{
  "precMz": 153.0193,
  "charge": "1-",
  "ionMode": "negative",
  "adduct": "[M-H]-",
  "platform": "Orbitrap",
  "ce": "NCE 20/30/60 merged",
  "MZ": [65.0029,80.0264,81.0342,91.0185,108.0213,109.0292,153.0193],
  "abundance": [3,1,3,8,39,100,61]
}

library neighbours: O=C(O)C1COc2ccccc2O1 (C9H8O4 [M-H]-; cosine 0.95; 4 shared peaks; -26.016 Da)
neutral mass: 154.0266
candidate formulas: C7H6O4 (-0.2 ppm), C5H8F2OS (+1.2 ppm)
formula: C7H6O4
precursor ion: C7H5O4-
fragments: 109.0292 C6H5O2-, 108.0213 C6H4O2-, 91.0185 C6H3O-, 81.0342 C5H5O-
class: Benzene and substituted derivatives / Benzoic acids and derivatives
smiles: O=C(O)c1cccc(O)c1O
name: 2,3-Dihydroxybenzoic acid
